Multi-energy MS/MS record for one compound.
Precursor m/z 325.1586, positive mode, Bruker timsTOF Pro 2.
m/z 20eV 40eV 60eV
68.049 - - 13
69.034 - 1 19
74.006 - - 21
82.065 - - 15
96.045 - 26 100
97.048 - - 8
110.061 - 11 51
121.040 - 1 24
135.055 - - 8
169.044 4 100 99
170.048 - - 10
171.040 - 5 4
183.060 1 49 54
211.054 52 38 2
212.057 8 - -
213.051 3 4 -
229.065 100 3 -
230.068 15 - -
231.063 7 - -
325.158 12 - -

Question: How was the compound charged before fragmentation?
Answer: [M+H]+
Question: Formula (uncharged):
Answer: C16H24N2O3S
Question: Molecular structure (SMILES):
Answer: CSc1nc(C)c(CCC(=O)OC2CCCCCC2)c(=O)[nH]1
